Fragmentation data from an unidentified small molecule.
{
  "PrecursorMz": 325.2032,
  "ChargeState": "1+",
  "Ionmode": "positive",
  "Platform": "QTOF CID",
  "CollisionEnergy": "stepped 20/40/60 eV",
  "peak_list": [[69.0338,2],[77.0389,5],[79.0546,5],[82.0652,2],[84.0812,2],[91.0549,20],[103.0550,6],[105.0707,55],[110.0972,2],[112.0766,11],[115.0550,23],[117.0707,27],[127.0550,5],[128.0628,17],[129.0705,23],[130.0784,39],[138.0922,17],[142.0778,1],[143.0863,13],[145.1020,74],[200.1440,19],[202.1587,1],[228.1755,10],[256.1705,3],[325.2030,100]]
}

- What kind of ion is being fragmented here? [M+H]+
- Major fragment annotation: 145.1020 C11H13+, 130.0784 C10H10+, 105.0707 C8H9+
- Suggest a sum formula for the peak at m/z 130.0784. C10H10+
- Loss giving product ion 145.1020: C8H12N4O
- Do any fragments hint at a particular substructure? 91.0549 = benzyl/tropylium
- Identify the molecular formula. C19H24N4O
- Functional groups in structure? amide; benzene ring
- SMILES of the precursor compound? C1(c2ccccc2C)CC(N(C(=O)C(C)n2cncn2)C2CC2)C1
- Identity: N-cyclopropyl-N-[3-(2-methylphenyl)cyclobutyl]-2-(1H-1,2,4-triazol-1-yl)propanamide
